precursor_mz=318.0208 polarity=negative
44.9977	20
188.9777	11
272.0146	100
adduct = [M+HCOO]-
formula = C11H12ClNO3S
precursor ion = C12H13ClNO5S-
smiles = CS(=O)(=O)c1cc(C(=O)NC2CC2)ccc1Cl
instrument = Orbitrap ID-X
collision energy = 20% (normalized)
